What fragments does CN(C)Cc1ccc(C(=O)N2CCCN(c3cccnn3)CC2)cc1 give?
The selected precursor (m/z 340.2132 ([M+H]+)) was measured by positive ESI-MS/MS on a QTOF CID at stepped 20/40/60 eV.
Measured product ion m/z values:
77.0386 (12, C6H5+), 91.0546 (9, C7H7+), 103.0547 (6, C8H7+), 105.0338 (37, C7H5O+), 108.0560 (7, C5H6N3+), 119.0491 (6, C8H7O+), 120.0559 (6, C6H6N3+), 122.0717 (5, C6H8N3+), 134.0716 (6, C7H8N3+), 134.0968 (12, C9H12N+), 136.0871 (7, C7H10N3+), 162.0918 (40, C10H12NO+), 175.0984 (19, C9H11N4+), 177.1134 (8, C9H13N4+), 295.1550 (15, C17H19N4O+), 340.2134 (100, C19H26N5O+)
